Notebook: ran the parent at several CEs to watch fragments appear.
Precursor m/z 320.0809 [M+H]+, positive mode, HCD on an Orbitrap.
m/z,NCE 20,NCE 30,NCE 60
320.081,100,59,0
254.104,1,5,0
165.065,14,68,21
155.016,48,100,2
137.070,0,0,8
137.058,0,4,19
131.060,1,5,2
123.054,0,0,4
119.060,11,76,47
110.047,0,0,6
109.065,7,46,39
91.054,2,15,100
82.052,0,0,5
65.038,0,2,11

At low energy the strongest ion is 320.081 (C13H14N5O3S+), but at high energy 91.054 (C7H7+) outgrows it.
Q: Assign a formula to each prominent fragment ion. 165.065 C6H7N5O+; 155.016 C7H7O2S+; 91.054 C7H7+
What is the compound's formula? C13H13N5O3S
Give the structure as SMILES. Cc1ccc(S(=O)(=O)Nc2nc3nc(C)cc(=O)n3[nH]2)cc1
